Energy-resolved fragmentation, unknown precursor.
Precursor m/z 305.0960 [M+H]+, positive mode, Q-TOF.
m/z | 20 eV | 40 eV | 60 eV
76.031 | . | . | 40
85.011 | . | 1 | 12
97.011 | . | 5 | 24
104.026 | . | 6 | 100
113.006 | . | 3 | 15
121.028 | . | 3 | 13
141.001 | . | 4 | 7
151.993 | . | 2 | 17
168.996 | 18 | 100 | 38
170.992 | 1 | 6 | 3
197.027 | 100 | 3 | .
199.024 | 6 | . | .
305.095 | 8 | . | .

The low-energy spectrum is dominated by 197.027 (C9H9O3S+), the high-energy spectrum by 104.026 (C7H4O+).
{"formula": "C15H16N2O3S", "name": "2-(ethanesulfonyl)-N-methyl-N-(pyridin-2-yl)benzamide", "smiles": "CCS(=O)(=O)c1ccccc1C(=O)N(C)c1ccccn1"}
